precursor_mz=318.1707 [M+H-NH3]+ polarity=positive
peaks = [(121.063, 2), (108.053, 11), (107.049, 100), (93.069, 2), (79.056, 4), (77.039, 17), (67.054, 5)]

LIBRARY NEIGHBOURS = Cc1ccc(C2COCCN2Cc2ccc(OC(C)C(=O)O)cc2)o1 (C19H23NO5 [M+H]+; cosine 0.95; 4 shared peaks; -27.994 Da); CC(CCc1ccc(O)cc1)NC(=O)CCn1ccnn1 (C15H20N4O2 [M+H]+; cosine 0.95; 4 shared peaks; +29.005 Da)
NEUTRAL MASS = 334.1893
FORMULA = C18H26N2O4
FRAGMENTS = 107.049 C7H7O+; 79.056 C6H7+; 77.039 C6H5+; 67.054 C5H7+
SMILES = CCOc1ccc(CCC(=O)NCC2(C(N)=O)CCOCC2)cc1
INSTRUMENT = Bruker timsTOF Pro 2
COLLISION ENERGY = 60 eV
CCS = 176.6
